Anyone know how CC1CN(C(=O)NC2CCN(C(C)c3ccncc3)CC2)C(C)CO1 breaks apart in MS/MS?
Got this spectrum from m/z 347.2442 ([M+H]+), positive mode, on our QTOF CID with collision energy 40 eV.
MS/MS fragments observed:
m/z 84.0456; 23% / 84.0819; 11% / 106.0661; 100% / 127.0877; 20% / 142.0872; 11% / 153.1032; 15% / 189.1394; 15% / 232.1455; 57%.
CCS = 187.6
